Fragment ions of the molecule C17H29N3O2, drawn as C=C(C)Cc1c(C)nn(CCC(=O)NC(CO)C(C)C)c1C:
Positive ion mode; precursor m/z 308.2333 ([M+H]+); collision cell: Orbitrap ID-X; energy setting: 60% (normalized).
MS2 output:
41.038 Th / 3 (C3H5+); 45.033 Th / 3 (C2H5O+); 55.018 Th / 41 (C3H3O+); 55.054 Th / 19 (C4H7+); 69.070 Th / 22 (C5H9+); 72.044 Th / 25 (C3H6NO+); 84.044 Th / 2 (C4H6NO+); 86.096 Th / 33 (C5H12N+); 95.060 Th / 5 (C5H7N2+); 97.076 Th / 6 (C5H9N2+); 104.107 Th / 17 (C5H14NO+); 109.076 Th / 4 (C6H9N2+); 140.107 Th / 15 (C8H14NO+); 151.123 Th / 100 (C9H15N2+); 163.123 Th / 14 (C10H15N2+)
